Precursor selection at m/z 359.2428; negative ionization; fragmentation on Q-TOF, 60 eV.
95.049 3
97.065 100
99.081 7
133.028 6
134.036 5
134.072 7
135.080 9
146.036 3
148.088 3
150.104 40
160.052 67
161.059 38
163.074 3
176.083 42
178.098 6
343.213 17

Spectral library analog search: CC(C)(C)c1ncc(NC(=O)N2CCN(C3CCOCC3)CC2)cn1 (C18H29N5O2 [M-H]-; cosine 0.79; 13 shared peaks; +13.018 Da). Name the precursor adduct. [M-H]-. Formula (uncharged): C20H32N4O2. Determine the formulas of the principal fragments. 176.083 C9H10N3O-, 160.052 C8H6N3O-, 97.065 C6H9O-. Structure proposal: C(OC1CCN(C(=O)Nc2cnc(C(C)(C)C)nc2)CC1)C1CCCC1.
